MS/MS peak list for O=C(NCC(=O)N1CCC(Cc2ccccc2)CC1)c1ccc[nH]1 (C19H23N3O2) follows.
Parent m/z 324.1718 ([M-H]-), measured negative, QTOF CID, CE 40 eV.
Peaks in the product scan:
149.035 <351> = C7H5N2O2-, 121.041 <430> = C6H5N2O-, 105.046 <999> = C6H5N2-, 91.055 <22> = C7H7-, 78.035 <44> = C5H4N-, 66.035 <56> = C4H4N-
CCS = 176.5
